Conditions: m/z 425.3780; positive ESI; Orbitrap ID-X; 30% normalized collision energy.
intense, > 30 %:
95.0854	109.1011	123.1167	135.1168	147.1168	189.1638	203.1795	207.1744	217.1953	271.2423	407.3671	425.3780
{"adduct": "[M+H-2H2O]+", "neutral_mass": "460.3916", "formula": "C30H52O3", "rdbe": "5", "np_class": "Terpenoids; Triterpenoids", "name": "Protopanaxadiol", "smiles": "CC(C)=CCCC(C)(O)C1CCC2(C)C1C(O)CC1C3(C)CCC(O)C(C)(C)C3CCC12C"}
